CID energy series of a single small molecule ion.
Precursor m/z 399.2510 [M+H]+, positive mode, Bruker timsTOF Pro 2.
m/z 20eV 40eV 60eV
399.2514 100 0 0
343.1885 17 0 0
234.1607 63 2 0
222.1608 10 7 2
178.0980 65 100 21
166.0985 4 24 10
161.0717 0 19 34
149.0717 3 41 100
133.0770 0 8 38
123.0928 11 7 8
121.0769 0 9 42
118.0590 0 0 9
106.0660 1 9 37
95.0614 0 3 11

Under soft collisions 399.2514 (C21H31N6O2+) leads; under hard collisions 149.0717 (C8H9N2O+) leads.
Fragments	343.1885 C17H23N6O2+; 234.1607 C13H20N3O+; 178.0980 C9H12N3O+; 166.0985 C8H12N3O+; 161.0717 C9H9N2O+; 149.0717 C8H9N2O+; 133.0770 C8H9N2+; 123.0928 C7H11N2+
Formula	C21H30N6O2
Smiles	CC(NC(=O)NCC1CC(=O)N(C(C)(C)C)C1c1cnn(C)c1)c1cccnc1
